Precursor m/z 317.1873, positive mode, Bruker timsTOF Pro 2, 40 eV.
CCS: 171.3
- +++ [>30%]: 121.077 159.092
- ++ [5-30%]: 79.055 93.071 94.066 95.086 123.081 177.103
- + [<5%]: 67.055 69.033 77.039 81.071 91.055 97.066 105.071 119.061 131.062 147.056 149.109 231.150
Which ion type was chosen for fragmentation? [M+H]+. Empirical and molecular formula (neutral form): C18H24N2O3. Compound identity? 3-methyl-5-[3-(oxan-4-yl)propanoyl]-2,3,4,5-tetrahydro-1H-1,5-benzodiazepin-2-one. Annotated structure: C1C(C)C(=O)Nc2ccccc2N1C(=O)CCC1CCOCC1.
